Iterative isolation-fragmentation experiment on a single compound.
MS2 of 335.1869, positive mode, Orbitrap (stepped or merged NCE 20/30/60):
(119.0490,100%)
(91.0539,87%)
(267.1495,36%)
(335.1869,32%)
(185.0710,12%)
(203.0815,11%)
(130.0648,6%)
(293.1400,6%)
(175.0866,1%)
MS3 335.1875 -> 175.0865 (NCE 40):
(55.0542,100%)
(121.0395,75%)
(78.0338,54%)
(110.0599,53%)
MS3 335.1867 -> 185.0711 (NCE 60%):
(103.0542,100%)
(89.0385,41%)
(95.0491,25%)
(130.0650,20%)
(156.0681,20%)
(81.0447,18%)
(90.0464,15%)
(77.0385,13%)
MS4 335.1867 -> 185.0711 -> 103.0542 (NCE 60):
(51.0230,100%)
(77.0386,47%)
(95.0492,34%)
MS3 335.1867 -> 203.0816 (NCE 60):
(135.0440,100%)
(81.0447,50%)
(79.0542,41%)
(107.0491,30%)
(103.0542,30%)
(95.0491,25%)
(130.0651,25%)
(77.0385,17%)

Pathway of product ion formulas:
C20H23N4O+ -(C10H12N2)-> C10H11N2O+
C20H23N4O+ -(C9H14N2)-> C11H9N2O+ -(C3H2N2O)-> C8H7+
Q: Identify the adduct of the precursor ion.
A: [M+H]+
Q: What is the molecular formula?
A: C20H22N4O
Q: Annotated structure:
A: CC(C)N(Cc1ccccn1)C(=O)c1cccc(Cn2ccnc2)c1
